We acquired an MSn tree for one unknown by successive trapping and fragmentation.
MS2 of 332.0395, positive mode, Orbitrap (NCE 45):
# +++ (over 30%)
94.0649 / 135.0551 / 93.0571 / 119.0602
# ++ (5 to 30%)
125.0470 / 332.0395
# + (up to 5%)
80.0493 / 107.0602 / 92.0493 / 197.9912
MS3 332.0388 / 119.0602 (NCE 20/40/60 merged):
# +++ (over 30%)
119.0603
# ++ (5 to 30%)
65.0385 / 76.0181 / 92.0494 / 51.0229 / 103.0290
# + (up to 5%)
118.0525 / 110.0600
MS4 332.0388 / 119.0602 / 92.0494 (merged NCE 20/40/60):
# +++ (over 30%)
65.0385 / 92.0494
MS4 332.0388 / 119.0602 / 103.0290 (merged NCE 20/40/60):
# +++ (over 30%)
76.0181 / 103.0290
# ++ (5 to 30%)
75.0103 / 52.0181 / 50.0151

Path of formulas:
C15H15BrN3O+, minus C8H8BrNO gives C7H7N2+, minus CHN gives C6H6N+
C15H15BrN3O+, minus C8H8BrNO gives C7H7N2+, minus CH4 gives C6H3N2+
ADDUCT	[M+H]+
FORMULA	C15H14BrN3O
SMILES	CC(=NNC(=O)c1ccc(C)nc1)c1ccc(Br)cc1
